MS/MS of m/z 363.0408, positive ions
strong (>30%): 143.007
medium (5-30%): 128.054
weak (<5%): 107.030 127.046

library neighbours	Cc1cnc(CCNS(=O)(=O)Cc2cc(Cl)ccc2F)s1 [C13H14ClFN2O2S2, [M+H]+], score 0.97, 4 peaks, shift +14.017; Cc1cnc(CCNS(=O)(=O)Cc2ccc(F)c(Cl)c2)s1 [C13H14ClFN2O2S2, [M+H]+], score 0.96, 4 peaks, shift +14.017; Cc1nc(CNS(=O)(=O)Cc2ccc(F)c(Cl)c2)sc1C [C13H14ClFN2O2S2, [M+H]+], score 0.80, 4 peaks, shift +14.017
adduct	[M+H]+
formula	C14H16ClFN2O2S2
rdbe	7
smiles	CCc1cnc(CCNS(=O)(=O)Cc2cc(Cl)ccc2F)s1
name	1-(5-chloro-2-fluorophenyl)-N-[2-(5-ethyl-1,3-thiazol-2-yl)ethyl]methanesulfonamide
instrument	Bruker timsTOF Pro 2
collision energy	40 eV
ccs	179.0
